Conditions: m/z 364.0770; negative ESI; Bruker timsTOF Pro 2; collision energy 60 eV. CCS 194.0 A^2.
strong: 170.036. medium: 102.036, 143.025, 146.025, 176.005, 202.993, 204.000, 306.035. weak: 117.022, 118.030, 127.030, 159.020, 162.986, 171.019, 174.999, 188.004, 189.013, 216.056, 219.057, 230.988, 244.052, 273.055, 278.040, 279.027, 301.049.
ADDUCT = [M-H]-
NEUTRAL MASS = 365.0834
FRAGMENTS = 306.035 C16H8N3O2S-; 189.013 C9H5N2OS-; 143.025 C8H3N2O-; 127.030 C8H3N2-; 118.030 C7H4NO-; 117.022 C7H3NO-; 102.036 C7H4N-
FORMULA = C19H15N3O3S
RDBE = 14
SMILES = COc1ccc(-c2csc(NC(=O)c3ccc(C#N)cc3)n2)cc1OC
